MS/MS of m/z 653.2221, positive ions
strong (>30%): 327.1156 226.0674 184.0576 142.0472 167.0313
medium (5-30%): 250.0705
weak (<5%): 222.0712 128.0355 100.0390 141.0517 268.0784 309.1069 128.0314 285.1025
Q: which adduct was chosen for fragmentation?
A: [2M+H]+
Q: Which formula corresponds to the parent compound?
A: C15H16F2N2O4
Q: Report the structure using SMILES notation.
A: CC(=O)NC(CC(=O)NC1(C(=O)O)CC1)c1c(F)cccc1F
Q: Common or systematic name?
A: 1-[3-(2,6-difluorophenyl)-3-acetamidopropanamido]cyclopropane-1-carboxylic acid
Q: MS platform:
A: Bruker timsTOF Pro 2
Q: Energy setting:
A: 20/40/60 eV combined
Q: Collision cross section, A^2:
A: 242.6
